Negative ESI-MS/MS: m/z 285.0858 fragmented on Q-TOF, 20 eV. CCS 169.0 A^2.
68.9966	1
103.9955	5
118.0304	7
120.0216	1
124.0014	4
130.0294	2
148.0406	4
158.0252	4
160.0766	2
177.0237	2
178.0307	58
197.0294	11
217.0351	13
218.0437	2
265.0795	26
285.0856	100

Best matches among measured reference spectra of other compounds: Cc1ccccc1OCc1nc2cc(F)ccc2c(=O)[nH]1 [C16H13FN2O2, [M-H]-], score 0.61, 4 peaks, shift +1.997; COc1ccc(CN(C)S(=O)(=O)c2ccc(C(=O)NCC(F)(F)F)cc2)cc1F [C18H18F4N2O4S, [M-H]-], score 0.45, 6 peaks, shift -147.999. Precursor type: [M-H]-. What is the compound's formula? C13H13F3N2O2. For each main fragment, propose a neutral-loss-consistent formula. 265.0795 C13H11F2N2O2-, 217.0351 C9H6F3NO2-, 178.0307 C9H5FNO2-. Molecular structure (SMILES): N#CCCCOc1ccc(C(=O)NCC(F)(F)F)cc1.
